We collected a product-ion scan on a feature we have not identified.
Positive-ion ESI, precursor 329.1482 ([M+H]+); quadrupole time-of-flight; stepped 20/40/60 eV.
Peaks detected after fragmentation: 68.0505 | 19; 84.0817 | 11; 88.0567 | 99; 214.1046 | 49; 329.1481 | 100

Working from [M+H]+: M = 329.1482 - 1.0073 = 328.1409 Da.
Accurate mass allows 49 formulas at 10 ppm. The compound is C16H19F3N2O2 (+3.2 ppm, 7 rings plus double bonds).
Sub-formulas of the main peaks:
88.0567 C4H7FN+, loss of C12H13F2NO2
84.0817 C5H10N+, loss of C11H10F3NO2; tetrahydropyridinium (piperidine type)
68.0505 C4H6N+, loss of C12H14F3NO2
Assigned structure O=C(C1CC(F)CN1)N1CCC(Oc2ccc(F)cc2F)CC1; molecular formula C16H19F3N2O2.
